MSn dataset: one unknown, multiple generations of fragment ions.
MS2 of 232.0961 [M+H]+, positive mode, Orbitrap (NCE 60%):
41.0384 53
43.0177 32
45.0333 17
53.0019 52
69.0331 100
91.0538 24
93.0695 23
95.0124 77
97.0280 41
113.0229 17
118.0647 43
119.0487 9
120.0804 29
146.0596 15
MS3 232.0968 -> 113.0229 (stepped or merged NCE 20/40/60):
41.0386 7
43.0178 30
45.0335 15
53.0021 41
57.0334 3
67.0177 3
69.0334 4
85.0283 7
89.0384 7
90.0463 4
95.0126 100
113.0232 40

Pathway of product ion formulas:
C13H14NO3+ -(C8H9N)-> C5H5O3+
- Formula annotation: C13H13NO3
- Give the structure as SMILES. O=C(O)C1(C(=O)N2Cc3ccccc3C2)CC1
